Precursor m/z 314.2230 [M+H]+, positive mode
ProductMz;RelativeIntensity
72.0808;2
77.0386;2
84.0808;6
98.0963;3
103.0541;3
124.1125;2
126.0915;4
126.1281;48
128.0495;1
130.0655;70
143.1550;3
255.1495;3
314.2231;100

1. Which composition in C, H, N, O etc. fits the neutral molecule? C19H27N3O
2. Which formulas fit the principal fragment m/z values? 130.0655 C9H8N+; 126.1281 C8H16N+; 84.0808 C5H10N+
3. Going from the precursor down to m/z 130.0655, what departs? C10H20N2O
4. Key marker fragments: 130.0655 = indolylmethyl (quinolinium); 84.0808 = tetrahydropyridinium (piperidine type); 77.0386 = phenyl
5. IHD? 8
6. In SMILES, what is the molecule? CCCN1CCC(NC(=O)CCc2c[nH]c3ccccc23)CC1
7. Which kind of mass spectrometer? Bruker timsTOF Pro 2
8. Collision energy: 20/40/60 eV combined
9. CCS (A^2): 171.5
